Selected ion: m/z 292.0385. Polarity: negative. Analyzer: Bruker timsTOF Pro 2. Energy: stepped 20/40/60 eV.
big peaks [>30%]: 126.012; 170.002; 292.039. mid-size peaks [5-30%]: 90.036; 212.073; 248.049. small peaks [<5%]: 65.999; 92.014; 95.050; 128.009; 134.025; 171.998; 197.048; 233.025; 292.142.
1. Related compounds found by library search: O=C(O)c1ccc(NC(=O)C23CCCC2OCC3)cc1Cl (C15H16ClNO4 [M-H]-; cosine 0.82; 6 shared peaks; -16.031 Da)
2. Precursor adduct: [M-H]-
3. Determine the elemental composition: C14H12ClNO4
4. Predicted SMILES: Cc1cc(C(=O)Nc2ccc(C(=O)O)c(Cl)c2)c(C)o1
